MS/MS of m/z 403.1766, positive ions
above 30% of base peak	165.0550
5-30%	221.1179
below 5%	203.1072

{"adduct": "[M+H]+", "formula": "C22H26O7", "precursor_ion": "C22H27O7+", "fragments": "221.1179 C13H17O3+; 165.0550 C9H9O3+", "class": "Organoheterocyclic compounds > Azaphilones", "smiles": "CCCC1=CC2=C(CO1)C(=O)C(C)(O)C(OC(=O)c1c(C)cc(OC)cc1O)C2", "instrument": "Orbitrap ID-X", "collision_energy": "15% (normalized)"}
